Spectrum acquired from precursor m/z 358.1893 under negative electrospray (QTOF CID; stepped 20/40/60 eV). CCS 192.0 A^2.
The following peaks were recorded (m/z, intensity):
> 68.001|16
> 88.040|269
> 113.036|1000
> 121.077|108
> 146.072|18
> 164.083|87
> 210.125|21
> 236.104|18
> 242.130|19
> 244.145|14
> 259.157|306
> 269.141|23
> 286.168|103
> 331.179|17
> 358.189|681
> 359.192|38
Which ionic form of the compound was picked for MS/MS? [M-H]-
MolecularFormula: C18H25N5O3
Tentative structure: COCc1nc(C2CCCCCN2C(=O)c2[nH]nc3c2CCCC3)no1
